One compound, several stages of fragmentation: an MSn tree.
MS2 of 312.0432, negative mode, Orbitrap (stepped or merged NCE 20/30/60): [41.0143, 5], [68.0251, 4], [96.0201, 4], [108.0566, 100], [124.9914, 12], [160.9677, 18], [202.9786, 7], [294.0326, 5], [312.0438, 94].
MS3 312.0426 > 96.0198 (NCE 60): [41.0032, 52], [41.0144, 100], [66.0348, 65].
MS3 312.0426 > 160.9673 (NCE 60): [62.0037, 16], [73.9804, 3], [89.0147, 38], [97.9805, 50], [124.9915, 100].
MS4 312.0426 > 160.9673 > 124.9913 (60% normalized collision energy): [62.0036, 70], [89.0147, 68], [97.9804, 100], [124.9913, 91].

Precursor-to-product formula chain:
C12H12Cl2N5O- -(C9H10Cl2N2)-> C3H2N3O-
C12H12Cl2N5O- -(C7H9N3O)-> C5H3Cl2N2- -(ClH)-> C5H2ClN2-
1. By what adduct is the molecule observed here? [M-H]-
2. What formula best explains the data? C12H13Cl2N5O
3. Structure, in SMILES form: Clc1cnc(NCC2CCC(c3ncn[nH]3)O2)c(Cl)c1
